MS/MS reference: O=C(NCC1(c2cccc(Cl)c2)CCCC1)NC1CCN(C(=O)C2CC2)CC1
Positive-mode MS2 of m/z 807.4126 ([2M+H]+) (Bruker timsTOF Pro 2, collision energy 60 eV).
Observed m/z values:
- 169.1342 999
- 152.1076 453
- 195.1130 269
- 210.1051 265
- 193.0784 143
- 84.0815 74
- 127.0872 65
- 125.0162 60
- 101.1077 35
